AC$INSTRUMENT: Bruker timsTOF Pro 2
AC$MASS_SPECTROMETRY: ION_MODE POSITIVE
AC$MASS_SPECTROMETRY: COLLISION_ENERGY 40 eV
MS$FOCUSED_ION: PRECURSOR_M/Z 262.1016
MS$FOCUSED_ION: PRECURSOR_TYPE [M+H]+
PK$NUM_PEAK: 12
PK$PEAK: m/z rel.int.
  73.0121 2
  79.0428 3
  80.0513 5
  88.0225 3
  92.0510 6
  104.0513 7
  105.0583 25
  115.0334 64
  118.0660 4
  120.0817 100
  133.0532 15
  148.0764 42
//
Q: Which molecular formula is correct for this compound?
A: C13H15N3OS
Q: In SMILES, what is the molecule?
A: Cc1csc(NC(=O)CC(C)c2ccncc2)n1
